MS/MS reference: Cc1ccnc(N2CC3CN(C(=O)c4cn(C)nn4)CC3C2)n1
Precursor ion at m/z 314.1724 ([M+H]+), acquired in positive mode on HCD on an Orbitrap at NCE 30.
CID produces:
{42.034, 3} [C2H4N+]  {44.049, 6} [C2H6N+]  {82.029, 13}  {84.044, 100}  {99.091, 10}  {122.071, 4} [C6H8N3+]  {136.087, 35} [C7H10N3+]  {160.087, 24} [C9H10N3+]  {172.087, 3} [C10H10N3+]  {174.102, 5} [C10H12N3+]  {203.129, 20} [C11H15N4+]  {205.145, 24} [C11H17N4+]  {255.124, 8}  {258.171, 25}  {286.167, 4}  {314.173, 27} [C15H20N7O+]
